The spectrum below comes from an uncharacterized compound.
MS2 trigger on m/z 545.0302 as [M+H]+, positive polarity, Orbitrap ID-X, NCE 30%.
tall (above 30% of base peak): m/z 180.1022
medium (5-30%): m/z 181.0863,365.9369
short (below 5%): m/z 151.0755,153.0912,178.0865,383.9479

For [M+H]+ the neutral molecule weighs 545.0302 - 1.0073 = 544.0229.
Formula: C23H17Cl2F3N2O4S, -1.6 ppm, RDBE 14 (one of 401 candidates at 5 ppm).
Assigned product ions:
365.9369 C13H5Cl2F3NO2S+, loss of C10H13NO2
180.1022 C10H14NO2+, loss of C13H4Cl2F3NO2S
178.0865 C10H12NO2+, loss of C13H6Cl2F3NO2S
Note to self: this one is COc1cc2c(cc1OC)CN(C(=O)c1c(Sc3c(Cl)cccc3Cl)cc(C(F)(F)F)[nH]c1=O)C2, C23H17Cl2F3N2O4S.
Exact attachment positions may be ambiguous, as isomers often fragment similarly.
